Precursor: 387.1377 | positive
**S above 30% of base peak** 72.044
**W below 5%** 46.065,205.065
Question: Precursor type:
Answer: [M+H]+
Question: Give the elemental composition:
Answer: C20H22N2O4S
Question: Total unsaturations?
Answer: 11
Question: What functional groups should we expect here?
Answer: amide, sulfone, benzene ring
Question: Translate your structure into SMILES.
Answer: O=C(C1c2ccccc2-c2ccccc2C(C(=O)N(C)C)S1(=O)=O)N(C)C
Question: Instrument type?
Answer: Orbitrap ID-X
Question: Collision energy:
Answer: NCE 60
